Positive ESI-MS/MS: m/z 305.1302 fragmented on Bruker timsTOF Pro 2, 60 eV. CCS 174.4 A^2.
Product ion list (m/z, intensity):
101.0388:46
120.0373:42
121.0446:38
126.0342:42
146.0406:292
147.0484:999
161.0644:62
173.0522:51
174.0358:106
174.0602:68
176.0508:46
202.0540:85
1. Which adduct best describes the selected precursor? [M+H]+
2. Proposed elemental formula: C16H17FN2O3
3. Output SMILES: CC(C)CC(NC(=O)c1ccc(F)c2ccncc12)C(=O)O
